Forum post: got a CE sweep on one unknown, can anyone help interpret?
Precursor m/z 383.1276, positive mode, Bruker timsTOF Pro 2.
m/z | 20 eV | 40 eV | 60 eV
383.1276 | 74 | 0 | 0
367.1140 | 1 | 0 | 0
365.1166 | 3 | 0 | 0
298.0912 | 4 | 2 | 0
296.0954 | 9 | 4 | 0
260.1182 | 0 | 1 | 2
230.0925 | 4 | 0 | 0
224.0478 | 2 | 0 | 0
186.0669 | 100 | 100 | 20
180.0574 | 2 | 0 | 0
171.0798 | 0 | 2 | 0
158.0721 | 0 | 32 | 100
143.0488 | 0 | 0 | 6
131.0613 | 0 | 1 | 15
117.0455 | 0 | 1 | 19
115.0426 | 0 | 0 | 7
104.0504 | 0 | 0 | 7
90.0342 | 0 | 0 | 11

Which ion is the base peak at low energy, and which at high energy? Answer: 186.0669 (C10H8N3O+) and 158.0721 (C9H8N3+), respectively.
Precursor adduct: [M+H]+. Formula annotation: C20H19ClN4O2. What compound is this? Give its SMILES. Cn1cnc(-c2ccc(C(=O)N3CCOC(c4ccccc4Cl)C3)cc2)n1.
